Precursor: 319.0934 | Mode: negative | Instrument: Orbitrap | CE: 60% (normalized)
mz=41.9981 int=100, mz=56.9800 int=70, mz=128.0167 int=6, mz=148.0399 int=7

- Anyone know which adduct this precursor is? [M-H]-
- So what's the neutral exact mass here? 320.1006
- Formula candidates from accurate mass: C13H18F2N2O3S (+0.2 ppm), C15H22ClFO2S (-2.0 ppm), C17H21O2PS (+2.2 ppm), C14H11F3N6 (+3.0 ppm), C8H13F5N6O2 (-4.2 ppm); 34 CHNOPSFCl formulas within 5 ppm
- From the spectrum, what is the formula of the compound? C13H18F2N2O3S
- Determine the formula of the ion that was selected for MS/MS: C13H17F2N2O3S-
- Structure, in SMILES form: COCc1ncc(C(=O)NCC2(O)CCC(F)(F)CC2)s1
